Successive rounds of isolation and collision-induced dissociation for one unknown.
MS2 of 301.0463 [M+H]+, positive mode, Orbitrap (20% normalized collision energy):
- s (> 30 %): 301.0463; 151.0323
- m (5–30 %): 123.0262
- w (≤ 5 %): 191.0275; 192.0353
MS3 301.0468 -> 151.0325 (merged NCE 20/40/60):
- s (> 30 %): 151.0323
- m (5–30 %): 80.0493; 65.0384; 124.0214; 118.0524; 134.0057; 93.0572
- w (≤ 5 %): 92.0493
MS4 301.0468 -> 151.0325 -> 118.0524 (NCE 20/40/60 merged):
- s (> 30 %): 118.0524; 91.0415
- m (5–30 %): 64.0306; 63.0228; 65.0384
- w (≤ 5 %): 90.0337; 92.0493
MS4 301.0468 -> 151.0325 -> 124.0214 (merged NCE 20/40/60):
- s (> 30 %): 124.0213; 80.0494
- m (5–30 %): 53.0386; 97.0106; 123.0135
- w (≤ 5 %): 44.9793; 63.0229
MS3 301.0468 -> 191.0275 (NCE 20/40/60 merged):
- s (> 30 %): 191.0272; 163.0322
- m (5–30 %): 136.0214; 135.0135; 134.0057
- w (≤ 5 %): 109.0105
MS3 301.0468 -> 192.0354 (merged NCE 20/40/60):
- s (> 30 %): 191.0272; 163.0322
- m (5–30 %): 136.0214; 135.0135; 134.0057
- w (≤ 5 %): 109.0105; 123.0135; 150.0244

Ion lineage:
C15H13N2OS2+ -(C8H6OS)-> C7H7N2S+ -(HS)-> C7H6N2+
C15H13N2OS2+ -(C8H6OS)-> C7H7N2S+ -(CHN)-> C6H6NS+
C15H13N2OS2+ -(C6H6S)-> C9H7N2OS+
C15H13N2OS2+ -(C6H5S)-> C9H8N2OS+
- Write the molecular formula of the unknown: C15H12N2OS2
- Report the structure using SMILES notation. c1cc2scnc2cc1NC(=O)CSc1ccccc1
